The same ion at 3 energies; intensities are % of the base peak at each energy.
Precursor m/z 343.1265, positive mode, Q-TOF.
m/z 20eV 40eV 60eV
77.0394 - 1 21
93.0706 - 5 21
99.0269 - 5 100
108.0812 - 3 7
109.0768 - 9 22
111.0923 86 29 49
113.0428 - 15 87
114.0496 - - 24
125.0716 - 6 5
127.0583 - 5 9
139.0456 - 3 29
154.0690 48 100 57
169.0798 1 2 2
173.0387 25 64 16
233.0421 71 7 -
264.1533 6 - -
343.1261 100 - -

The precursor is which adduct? [M+H]+. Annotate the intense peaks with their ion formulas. 233.0421 C8H13N2O2S2+, 154.0690 C8H12NS+, 139.0456 C7H9NS+, 111.0923 C6H11N2+, 109.0768 C6H9N2+. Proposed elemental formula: C14H22N4O2S2. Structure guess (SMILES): Cc1nn(C)c(C)c1S(=O)(=O)NCc1nc(C(C)(C)C)cs1.
